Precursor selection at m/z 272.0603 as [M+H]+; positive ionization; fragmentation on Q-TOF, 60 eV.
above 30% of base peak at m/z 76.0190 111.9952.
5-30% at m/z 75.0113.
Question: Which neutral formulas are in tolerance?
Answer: C11H11ClFN3O2 (+2.4 ppm), C9H16ClFNO3P (-3.7 ppm), C10H16Cl2FNO2 (-4.4 ppm); 32 CHNOPSFCl formulas within 10 ppm
Question: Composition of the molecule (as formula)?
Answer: C11H11ClFN3O2
Question: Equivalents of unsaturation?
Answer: 7
Question: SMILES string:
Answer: NC(=O)C1CC(F)CN1C(=O)c1ccc(Cl)cn1
